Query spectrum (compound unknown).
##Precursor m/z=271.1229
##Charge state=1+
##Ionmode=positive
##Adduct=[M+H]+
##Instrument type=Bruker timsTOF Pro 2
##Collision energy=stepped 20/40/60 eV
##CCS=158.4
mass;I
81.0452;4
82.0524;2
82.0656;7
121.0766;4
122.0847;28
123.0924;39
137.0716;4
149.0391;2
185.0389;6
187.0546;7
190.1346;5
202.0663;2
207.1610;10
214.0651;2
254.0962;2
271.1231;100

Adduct [M+H]+ -> M = 271.1229 - 1.0073 = 270.1156 Da
21 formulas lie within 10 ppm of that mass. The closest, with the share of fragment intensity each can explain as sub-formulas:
C19H14N2 -0.3 ppm, 84%
C11H15F5N2 +0.3 ppm, 82%
C9H12F2N8 +1.2 ppm, 85%
C11H18N4O2S +2.1 ppm, 99%
C6H13F3N8O -3.0 ppm, 75%
C11H18N4O2S explains the most fragment signal, so it is taken as the formula (+2.1 ppm, 5 rings plus double bonds).
Here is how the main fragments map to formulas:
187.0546 C7H11N2O2S+, loss of C4H8N2
185.0389 C7H9N2O2S+, loss of C4H10N2
123.0924 C7H11N2+, loss of C4H8N2O2S
122.0847 C7H10N2+, loss of C4H9N2O2S
121.0766 C7H9N2+, loss of C4H10N2O2S
81.0452 C4H5N2+, loss of C7H14N2O2S
Parts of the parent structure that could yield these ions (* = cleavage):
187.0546 *S(=O)(=O)c1cn2c(n1)CCCC2
185.0389 *S(=O)(=O)c1cn2c(n1)CCCC2
123.0924 *c1cn2c(n1)CCCC2
122.0847 *c1cn2c(n1)CCCC2
Identified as n1c(S(=O)(=O)N2CCC(N)C2)cn2c1CCCC2 (molecular formula C11H18N4O2S).
